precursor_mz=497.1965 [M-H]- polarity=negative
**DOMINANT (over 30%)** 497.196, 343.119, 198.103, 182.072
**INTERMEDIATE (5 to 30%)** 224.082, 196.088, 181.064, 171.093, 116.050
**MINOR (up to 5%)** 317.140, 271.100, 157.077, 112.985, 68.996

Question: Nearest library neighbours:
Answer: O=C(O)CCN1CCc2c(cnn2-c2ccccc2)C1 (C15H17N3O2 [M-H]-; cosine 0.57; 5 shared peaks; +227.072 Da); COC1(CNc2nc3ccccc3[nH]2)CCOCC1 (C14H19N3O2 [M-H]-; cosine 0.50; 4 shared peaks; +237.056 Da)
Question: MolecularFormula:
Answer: C32H26N4O2
Question: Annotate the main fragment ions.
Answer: 343.119 C20H15N4O2-, 224.082 C13H10N3O-, 198.103 C12H12N3-, 196.088 C12H10N3-, 182.072 C11H8N3-, 181.064 C11H7N3-, 171.093 C11H11N2-, 116.050 C8H6N-
Question: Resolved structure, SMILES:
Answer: Cc1nc2c([nH]1)CCN(C(=O)c1ccc(NC(=O)c3ccccc3-c3ccccc3)cc1)c1ccccc1-2
Question: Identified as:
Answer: Conivaptan
Question: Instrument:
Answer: Orbitrap ID-X, MSn scans merged into one pseudo-MS2
Question: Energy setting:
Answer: stepped or merged NCE 20/40/45/60
